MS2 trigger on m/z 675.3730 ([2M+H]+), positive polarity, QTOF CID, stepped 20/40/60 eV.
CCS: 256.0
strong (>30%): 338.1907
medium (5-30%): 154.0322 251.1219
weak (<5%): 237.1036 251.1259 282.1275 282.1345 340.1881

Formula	C17H27N3O2S
Smiles	CCC1CN(C(=O)c2csc(C(C)C)n2)CC1N1CCOCC1
